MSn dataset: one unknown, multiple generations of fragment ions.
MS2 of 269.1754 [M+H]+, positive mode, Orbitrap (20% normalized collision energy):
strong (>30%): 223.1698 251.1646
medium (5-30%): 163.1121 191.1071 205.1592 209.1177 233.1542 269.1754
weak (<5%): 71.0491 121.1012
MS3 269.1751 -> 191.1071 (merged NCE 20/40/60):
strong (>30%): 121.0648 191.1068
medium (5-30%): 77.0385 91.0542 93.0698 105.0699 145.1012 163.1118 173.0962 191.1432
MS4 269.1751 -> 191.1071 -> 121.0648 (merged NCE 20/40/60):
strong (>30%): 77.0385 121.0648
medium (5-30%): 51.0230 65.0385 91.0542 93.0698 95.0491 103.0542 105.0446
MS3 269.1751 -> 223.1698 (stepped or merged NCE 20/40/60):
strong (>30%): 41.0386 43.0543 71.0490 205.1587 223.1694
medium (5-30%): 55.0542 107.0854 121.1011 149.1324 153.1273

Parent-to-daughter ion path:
C15H25O4+ -(C3H10O2)-> C12H15O2+ -(C4H6O)-> C8H9O+
C15H25O4+ -(CH2O2)-> C14H23O2+
- Give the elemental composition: C15H24O4
- Proper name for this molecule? Acoric acid
- Which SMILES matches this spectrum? CC(C)C(=O)C1(C(C)CC(=O)O)CCC(C)C(=O)C1
- Source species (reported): Solanum lycopersicum
